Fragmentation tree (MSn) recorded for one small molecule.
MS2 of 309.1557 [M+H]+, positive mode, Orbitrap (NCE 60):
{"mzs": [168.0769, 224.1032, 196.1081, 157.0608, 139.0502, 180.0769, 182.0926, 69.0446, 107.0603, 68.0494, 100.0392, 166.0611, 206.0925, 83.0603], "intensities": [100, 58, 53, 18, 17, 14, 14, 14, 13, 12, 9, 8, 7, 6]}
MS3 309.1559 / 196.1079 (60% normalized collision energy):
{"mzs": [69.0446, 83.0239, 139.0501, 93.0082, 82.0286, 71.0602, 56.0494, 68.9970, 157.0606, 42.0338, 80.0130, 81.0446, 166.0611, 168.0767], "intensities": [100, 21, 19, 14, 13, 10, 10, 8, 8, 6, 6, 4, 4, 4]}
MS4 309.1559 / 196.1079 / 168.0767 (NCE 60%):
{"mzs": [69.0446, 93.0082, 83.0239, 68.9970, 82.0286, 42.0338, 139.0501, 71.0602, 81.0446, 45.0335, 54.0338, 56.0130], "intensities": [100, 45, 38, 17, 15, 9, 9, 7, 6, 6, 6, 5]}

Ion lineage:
C14H21N4O4+, minus C5H7NO2 gives C9H14N3O2+, minus C2H4 gives C7H10N3O2+
Formula	C14H20N4O4
Smiles	COc1cc(OC)nc(N2CCOC(C(=O)NC3CC3)C2)n1
